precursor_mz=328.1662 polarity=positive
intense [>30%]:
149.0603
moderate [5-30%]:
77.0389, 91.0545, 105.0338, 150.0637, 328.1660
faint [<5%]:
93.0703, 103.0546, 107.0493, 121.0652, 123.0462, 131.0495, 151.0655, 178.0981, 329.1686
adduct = [M+H]+
formula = C18H21N3O3
fragments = 149.0603 C9H9O2+; 105.0338 C7H5O+; 103.0546 C8H7+; 91.0545 C7H7+; 77.0389 C6H5+
diagnostic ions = 91.0545 = benzyl/tropylium; 77.0389 = phenyl
smiles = O(CC)c1ncnc2c1CN(Cc1cccc3c1OCCO3)CC2
instrument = Bruker timsTOF Pro 2
collision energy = 20/40/60 eV combined
ccs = 176.9
